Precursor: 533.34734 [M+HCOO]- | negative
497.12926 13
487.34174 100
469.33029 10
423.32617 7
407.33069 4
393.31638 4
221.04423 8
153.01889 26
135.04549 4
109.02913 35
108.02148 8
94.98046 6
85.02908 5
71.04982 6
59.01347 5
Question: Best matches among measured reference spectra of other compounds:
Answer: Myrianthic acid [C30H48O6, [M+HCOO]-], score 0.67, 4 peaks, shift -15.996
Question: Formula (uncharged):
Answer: C30H48O5
Question: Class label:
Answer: Lipids and lipid-like molecules > Prenol lipids > Triterpenoids
Question: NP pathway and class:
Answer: Terpenoids > Triterpenoids
Question: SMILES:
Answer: CC1CCC2(C(=O)O)CCC3(C)C(=CCC4C5(C)CC(O)C(O)C(C)(C)C5CCC43C)C2C1(C)O
Question: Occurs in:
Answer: Eriobotrya japonica, Musanga cecropioides, Perilla frutescens and others
Question: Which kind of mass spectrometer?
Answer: Orbitrap ID-X, MSn scans merged into one pseudo-MS2
Question: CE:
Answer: stepped or merged NCE 15/20/40/60
